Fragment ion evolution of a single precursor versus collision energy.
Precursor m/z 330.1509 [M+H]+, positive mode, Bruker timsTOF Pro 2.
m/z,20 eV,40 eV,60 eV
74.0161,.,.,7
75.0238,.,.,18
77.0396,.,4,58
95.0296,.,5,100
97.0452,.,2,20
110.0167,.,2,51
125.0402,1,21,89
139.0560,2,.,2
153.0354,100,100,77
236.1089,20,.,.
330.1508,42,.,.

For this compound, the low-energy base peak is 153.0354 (C8H6FO2+) and the high-energy base peak is 95.0296 (C6H4F+).
MS2 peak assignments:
236.1089 C13H15FNO2+; 153.0354 C8H6FO2+; 125.0402 C7H6FO+; 110.0167 C6H3FO+; 97.0452 C6H6F+; 95.0296 C6H4F+
Chemical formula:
C19H20FNO3
What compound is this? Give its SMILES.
COc1cc(C(=O)N2CCC(Oc3ccccc3)CC2)ccc1F
